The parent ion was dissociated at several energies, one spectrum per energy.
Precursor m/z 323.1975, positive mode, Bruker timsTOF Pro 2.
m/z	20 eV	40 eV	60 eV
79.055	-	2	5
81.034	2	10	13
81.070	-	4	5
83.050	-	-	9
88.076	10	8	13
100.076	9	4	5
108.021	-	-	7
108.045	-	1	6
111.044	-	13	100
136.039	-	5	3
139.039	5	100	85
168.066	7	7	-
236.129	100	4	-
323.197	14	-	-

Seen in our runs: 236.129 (C13H18NO3+) tops the low-energy scan, 111.044 (C6H7O2+) tops the high-energy scan.
{"adduct": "[M+H]+", "fragments": "236.129 C13H18NO3+; 139.039 C7H7O3+; 111.044 C6H7O2+; 88.076 C4H10NO+; 81.034 C5H5O+", "formula": "C17H26N2O4", "smiles": "COCc1ccc(C(=O)N2CCC(C)(N3CCOCC3)CC2)o1"}
